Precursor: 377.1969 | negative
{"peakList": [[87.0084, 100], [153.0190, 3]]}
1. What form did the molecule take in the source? [M-H]-
2. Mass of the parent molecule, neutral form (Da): 378.2042
3. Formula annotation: C21H30O6
4. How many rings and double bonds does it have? 7
5. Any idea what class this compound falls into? Organoheterocyclic compounds > Naphthopyrans
6. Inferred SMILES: CCC1CC2C(C)=CC3CCCCC3C2(C)C2(OC(=O)C(C)(O)OC2=O)O1
7. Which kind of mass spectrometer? Orbitrap ID-X
8. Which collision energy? 60% (normalized)
